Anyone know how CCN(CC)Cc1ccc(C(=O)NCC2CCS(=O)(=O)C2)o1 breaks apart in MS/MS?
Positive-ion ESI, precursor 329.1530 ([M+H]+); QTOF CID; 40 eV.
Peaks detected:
mz Intensity annotation
79.0177 0.12 C5H3O+
81.0335 0.27 C5H5O+
97.0286 0.22 C5H5O2+
108.0209 0.07 C6H4O2+
109.0285 0.31 C6H5O2+
121.0651 0.12 C8H9O+
124.0399 0.10 C6H6NO2+
133.0323 0.44 C5H9O2S+
133.0891 0.06 C9H11N+
136.0763 0.13 C8H10NO+
148.0771 0.05 C9H10NO+
162.0925 0.08 C10H12NO+
183.0476 0.06
228.0696 0.32 C10H14NO3S+
256.0642 1.00 C11H14NO4S+
258.0599 0.08
Ion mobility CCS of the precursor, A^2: 170.9
